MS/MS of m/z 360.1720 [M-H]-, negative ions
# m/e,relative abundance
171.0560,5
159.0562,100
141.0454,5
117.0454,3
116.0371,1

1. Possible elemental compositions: C22H23N3O2 (+0.7 ppm), C14H24F5N3O2 (+1.1 ppm), C17H26F3N3S (-1.9 ppm), C14H30ClF2N3OS (+7.4 ppm), C11H29ClFN7OS (-9.4 ppm); 56 CHNOPSFCl formulas within 10 ppm
2. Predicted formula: C22H23N3O2
3. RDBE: 13
4. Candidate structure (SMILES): Cc1cccc2c1CCN(C(=O)CCCc1nc3ccccc3c(=O)[nH]1)C2
5. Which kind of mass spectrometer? Bruker timsTOF Pro 2
6. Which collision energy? 60 eV
7. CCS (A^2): 190.5
